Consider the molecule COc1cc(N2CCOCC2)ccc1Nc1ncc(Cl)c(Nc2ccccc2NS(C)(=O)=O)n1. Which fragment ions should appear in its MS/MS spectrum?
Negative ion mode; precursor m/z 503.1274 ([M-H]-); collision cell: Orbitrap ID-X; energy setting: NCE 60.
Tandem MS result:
78.9858 | 100 = CH3O2S- / 63.9623 | 69 = O2S- / 217.0282 | 16 / 196.0625 | 15 = C10H6N5- / 373.1403 | 8 / 217.0852 | 5 / 155.0489 | 3 / 191.0255 | 3 / 181.0518 | 3 = C10H5N4- / 346.1298 | 3 / 169.0520 | 2 / 218.0931 | 2 / 374.1482 | 2 / 232.1087 | 2
